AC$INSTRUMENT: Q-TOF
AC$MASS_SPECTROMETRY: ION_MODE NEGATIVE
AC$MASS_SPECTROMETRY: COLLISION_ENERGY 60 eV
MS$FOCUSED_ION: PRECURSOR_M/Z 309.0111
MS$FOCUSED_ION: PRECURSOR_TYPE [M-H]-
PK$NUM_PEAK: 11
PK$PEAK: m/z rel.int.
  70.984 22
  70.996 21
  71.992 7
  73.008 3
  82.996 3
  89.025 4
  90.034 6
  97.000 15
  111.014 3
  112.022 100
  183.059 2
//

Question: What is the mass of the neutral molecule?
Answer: 310.0179
Question: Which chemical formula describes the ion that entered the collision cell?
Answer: C13H10ClN2O3S-
Question: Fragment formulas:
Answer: 112.022 C5H6NS-, 97.000 C4H3NS-, 90.034 C6H4N-, 82.996 C4H3S-
Question: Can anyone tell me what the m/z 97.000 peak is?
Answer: C4H3NS-
Question: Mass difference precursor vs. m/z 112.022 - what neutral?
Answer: C8H4ClNO3
Question: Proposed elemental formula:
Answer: C13H11ClN2O3S
Question: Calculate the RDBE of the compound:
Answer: 9
Question: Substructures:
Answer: carboxylic acid, amide, benzene ring, thiazole, aryl chloride
Question: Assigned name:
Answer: 3-chloro-5-[2-(2-methyl-1,3-thiazol-4-yl)acetamido]benzoic acid
Question: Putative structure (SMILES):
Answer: Cc1nc(CC(=O)Nc2cc(Cl)cc(C(=O)O)c2)cs1
